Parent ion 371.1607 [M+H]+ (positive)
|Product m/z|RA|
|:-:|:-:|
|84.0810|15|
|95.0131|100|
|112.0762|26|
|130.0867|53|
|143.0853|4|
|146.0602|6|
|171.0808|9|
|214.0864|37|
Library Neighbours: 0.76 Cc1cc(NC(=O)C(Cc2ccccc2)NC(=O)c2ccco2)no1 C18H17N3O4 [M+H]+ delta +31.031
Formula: C20H22N2O5
Fragments: 214.0864 C13H12NO2+, 130.0867 C6H12NO2+, 95.0131 C5H3O2+
Diagnostic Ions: 84.0810 = tetrahydropyridinium (piperidine type)
Smiles: O=C(NC(Cc1ccccc1)C(=O)N1CCCC(C(=O)O)C1)c1ccco1
Instrument: Bruker timsTOF Pro 2
Collision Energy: 40 eV
Ccs: 183.7
